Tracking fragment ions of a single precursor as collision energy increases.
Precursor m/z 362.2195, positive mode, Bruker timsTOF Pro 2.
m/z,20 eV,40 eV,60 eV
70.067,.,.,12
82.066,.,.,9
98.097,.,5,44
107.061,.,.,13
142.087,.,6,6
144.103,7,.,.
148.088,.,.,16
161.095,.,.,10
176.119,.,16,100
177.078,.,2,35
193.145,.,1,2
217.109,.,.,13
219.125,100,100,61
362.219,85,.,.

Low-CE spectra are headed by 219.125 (C11H15N4O+); high-CE spectra are headed by 176.119 (C10H14N3+).
{"adduct": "[M+H]+", "formula": "C18H27N5O3", "smiles": "Cc1cc(CNC(=O)N2CCCC(C)(C(=O)O)C2)nc(N2CCCC2)n1"}
